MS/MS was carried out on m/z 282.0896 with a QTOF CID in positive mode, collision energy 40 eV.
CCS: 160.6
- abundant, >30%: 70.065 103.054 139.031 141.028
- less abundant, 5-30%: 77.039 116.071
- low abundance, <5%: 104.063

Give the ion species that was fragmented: [M+H]+
What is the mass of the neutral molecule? 281.0819
What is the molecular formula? C14H16ClNO3
Indicative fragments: 77.039 = phenyl, 70.065 = pyrrolinium (proline/pyrrolidine immonium)
What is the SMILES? CC(C(=O)N1CCCC1C(=O)O)c1cccc(Cl)c1
